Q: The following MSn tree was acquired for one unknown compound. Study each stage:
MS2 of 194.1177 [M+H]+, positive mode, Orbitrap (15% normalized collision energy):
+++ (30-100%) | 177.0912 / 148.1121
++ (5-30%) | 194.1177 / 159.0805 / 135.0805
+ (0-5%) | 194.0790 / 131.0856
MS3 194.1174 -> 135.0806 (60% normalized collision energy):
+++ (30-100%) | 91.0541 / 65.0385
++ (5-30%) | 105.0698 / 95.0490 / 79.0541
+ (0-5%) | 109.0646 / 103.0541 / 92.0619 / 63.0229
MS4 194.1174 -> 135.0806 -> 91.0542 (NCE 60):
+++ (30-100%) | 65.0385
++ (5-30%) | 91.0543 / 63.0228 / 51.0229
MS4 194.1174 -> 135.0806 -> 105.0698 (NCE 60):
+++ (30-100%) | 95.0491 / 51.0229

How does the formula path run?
C11H16NO2+ -(C2H5NO)-> C9H11O+ -(C2H4O)-> C7H7+
C11H16NO2+ -(C2H5NO)-> C9H11O+ -(CH2O)-> C8H9+
formula	C11H15NO2
smiles	Cc1ccc(CC(N)C(=O)O)cc1C
